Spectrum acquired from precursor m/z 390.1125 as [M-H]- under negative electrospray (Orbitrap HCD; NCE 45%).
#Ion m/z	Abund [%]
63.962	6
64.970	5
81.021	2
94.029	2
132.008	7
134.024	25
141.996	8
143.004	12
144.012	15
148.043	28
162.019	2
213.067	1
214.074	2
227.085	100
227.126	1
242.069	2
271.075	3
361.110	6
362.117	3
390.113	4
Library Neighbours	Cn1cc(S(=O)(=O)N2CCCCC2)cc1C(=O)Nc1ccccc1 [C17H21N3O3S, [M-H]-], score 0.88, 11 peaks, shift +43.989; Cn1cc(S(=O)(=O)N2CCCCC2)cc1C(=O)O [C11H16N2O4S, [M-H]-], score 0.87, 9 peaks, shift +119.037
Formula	C18H21N3O5S
Precursor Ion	C18H20N3O5S-
Groups	amide; sulfonamide; benzene ring; piperidine
Smiles	c1cc(NC(=O)c2cc(S(=O)(=O)N3CCCCC3)cn2C)cc2c1OCO2
